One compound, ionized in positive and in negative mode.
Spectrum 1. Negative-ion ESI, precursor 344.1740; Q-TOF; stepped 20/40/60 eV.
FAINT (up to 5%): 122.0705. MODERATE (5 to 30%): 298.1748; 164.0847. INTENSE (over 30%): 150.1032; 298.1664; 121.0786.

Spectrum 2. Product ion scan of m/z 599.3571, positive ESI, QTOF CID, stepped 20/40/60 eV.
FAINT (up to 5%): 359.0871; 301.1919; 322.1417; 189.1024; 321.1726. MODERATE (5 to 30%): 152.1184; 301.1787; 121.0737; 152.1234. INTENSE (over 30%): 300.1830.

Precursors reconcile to 299.1758 from 344.1740 as [M+HCOO]-; 299.1749 from 599.3571 as [2M+H]+.
1. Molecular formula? C16H21N5O
2. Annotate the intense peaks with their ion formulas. from the [M+HCOO]- precursor, 298.1664 C16H20N5O-; 150.1032 C8H12N3-; 121.0786 C7H9N2-
3. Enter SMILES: O=C(C1CCc2cn[nH]c2C1)N1CCC(c2c[nH]cn2)CC1
